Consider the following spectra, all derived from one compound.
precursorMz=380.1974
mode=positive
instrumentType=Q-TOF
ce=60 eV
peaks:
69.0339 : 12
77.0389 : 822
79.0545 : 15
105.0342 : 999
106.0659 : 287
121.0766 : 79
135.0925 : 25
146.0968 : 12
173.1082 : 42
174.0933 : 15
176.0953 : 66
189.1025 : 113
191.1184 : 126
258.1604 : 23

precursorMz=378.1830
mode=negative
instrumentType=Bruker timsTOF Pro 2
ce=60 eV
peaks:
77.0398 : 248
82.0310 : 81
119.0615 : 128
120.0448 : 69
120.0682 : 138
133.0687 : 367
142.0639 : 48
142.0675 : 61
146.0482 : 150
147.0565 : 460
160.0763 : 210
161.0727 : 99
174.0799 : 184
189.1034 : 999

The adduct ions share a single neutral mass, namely 379.1901 from 380.1974 as [M+H]+; 379.1903 from 378.1830 as [M-H]-.
Q: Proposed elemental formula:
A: C22H25N3O3
Q: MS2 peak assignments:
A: from the [M+H]+ precursor, 191.1184 C11H15N2O+; 189.1025 C11H13N2O+; 106.0659 C7H8N+; 105.0342 C7H5O+; 77.0389 C6H5+
Q: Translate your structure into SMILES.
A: Cc1cc(NC(=O)CCCNC(=O)c2ccccc2)ccc1N1CCCC1=O
Q: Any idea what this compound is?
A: N-[3-methyl-4-(2-oxopyrrolidin-1-yl)phenyl]-4-(phenylformamido)butanamide
